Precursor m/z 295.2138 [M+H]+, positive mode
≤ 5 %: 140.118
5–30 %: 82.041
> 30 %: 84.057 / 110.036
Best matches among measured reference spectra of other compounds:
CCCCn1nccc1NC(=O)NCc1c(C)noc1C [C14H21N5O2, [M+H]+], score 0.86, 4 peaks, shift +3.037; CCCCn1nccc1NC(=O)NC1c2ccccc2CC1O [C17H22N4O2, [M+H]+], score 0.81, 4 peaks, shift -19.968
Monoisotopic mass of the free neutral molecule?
294.2056
Give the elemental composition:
C15H26N4O2
Fragment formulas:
110.036 C4H4N3O+; 84.057 C3H6N3+; 82.041 C3H4N3+
Structure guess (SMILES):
c1cnn(CCCC)c1NC(=O)NC(C)C1CCOCC1
What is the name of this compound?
3-(1-butyl-1H-pyrazol-5-yl)-1-[1-(oxan-4-yl)ethyl]urea
Which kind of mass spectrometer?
Bruker timsTOF Pro 2
Collision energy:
60 eV
